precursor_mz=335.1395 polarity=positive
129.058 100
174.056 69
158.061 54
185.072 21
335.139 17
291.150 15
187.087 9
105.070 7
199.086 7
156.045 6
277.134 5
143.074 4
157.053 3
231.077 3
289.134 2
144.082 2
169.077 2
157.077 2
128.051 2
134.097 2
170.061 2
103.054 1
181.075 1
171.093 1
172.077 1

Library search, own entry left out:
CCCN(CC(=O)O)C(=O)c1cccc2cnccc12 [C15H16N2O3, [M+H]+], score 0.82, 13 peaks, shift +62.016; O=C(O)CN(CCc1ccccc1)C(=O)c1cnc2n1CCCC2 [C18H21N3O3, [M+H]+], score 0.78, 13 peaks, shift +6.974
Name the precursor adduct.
[M+H]+
Write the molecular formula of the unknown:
C20H18N2O3
Which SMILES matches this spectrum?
O=C(O)CN(CCc1ccccc1)C(=O)c1cccc2cnccc12
MS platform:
Bruker timsTOF Pro 2
CE:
40 eV
CCS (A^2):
176.9
